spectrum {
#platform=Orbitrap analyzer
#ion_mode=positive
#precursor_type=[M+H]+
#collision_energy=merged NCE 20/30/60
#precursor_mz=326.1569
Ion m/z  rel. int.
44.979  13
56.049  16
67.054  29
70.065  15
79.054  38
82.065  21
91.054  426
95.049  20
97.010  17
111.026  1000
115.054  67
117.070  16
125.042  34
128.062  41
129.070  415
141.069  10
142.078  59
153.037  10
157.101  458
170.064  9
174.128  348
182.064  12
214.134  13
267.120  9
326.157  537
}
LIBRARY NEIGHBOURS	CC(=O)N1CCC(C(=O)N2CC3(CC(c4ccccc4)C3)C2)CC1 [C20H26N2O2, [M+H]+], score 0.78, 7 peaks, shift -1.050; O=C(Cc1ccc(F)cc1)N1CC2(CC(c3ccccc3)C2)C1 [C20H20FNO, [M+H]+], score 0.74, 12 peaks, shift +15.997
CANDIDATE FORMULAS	C20H23NOS (-1.3 ppm), C17H21F2NO3 (+2.1 ppm), C15H23F4NS (+2.7 ppm), C7H19F4N7O3 (+3.3 ppm), C17H24FNO2S (-4.8 ppm); 15 CHNOPSFCl formulas within 5 ppm
FORMULA	C20H23NOS
FRAGMENTS	174.128 C12H16N+, 157.101 C12H13+, 129.070 C10H9+, 111.026 C6H7S+, 91.054 C7H7+
SMILES	Cc1ccsc1CCC(=O)N1CC2(CC(c3ccccc3)C2)C1
NAME	3-(3-methylthiophen-2-yl)-1-{6-phenyl-2-azaspiro[3.3]heptan-2-yl}propan-1-one
